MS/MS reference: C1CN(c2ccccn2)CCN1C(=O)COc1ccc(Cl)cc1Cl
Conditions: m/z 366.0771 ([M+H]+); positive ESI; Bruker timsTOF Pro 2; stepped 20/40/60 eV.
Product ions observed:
m/z | Rel. Int.
--- | ---
366.0777 | 100
164.1190 | 11
147.0926 | 5
121.0765 | 40
119.0609 | 86
107.0607 | 78
95.0606 | 9
85.0526 | 9
78.0342 | 20
